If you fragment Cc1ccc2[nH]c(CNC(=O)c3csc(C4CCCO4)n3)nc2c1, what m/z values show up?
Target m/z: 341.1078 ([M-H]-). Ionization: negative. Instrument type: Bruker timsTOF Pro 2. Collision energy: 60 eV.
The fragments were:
- intense (above 30% of base peak): 131.062 [C8H7N2-]
- moderate (5-30%): 156.057 [C9H6N3-],154.033 [C7H8NOS-],158.073 [C9H8N3-]
- faint (below 5%): 130.052 [C8H6N2-],81.976 [C3NS-],160.087 [C9H10N3-],210.069,144.069 [C9H8N2-],211.076,167.061
